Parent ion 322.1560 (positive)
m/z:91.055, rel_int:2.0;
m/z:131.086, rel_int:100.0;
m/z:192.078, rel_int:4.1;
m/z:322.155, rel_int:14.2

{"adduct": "[M+H]+", "formula": "C19H19N3O2", "fragments": "192.078 C9H10N3O2+, 131.086 C10H11+", "rdbe": "12", "smiles": "Cc1cc(C(=O)NCc2ccc3c(c2)CCC3)c2c(C)noc2n1", "instrument": "Bruker timsTOF Pro 2", "collision_energy": "20 eV", "ccs": "183.4"}
